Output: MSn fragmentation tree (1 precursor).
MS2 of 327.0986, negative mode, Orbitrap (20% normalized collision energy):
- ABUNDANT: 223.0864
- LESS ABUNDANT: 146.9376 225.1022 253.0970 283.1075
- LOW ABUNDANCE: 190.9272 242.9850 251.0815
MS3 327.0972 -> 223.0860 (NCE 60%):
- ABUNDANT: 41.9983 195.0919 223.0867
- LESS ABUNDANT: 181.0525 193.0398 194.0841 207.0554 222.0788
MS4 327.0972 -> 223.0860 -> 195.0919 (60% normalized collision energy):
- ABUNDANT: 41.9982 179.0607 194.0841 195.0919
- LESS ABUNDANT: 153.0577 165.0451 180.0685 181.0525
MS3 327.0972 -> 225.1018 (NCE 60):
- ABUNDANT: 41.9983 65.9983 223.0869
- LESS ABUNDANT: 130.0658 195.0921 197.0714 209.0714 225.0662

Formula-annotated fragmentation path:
C17H15N2O5- -(C3H4O4)-> C14H11N2O- -(CO)-> C13H11N2-
C17H15N2O5- -(C3H2O4)-> C14H13N2O-
1. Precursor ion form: [M-H]-
2. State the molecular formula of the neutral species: C17H16N2O5
3. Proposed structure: COc1cc2nc(O)c3c(C)nc(C)c(C(=O)O)c3c2cc1OC
